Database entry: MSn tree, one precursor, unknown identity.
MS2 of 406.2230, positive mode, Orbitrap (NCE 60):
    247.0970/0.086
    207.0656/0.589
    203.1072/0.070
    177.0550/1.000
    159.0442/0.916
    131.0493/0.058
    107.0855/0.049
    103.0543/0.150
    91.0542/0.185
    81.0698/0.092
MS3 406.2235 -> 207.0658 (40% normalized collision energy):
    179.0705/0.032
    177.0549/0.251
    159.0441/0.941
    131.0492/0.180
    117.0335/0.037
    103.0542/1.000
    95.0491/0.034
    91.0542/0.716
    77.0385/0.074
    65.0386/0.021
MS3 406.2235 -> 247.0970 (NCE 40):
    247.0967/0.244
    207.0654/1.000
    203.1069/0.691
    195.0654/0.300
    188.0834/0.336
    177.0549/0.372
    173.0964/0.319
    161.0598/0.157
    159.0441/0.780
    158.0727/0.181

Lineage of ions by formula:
C22H32NO6+ -(C11H21NO2)-> C11H11O4+
C22H32NO6+ -(C8H17NO2)-> C14H15O4+
1. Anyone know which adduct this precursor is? [M+NH4]+
2. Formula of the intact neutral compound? C22H28O6
3. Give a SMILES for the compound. COc1c(C)c2c(c(O)c1CC=C(C)CCC=C(C)CCC(=O)O)C(=O)OC2
4. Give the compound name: Mycophenolic acid IV
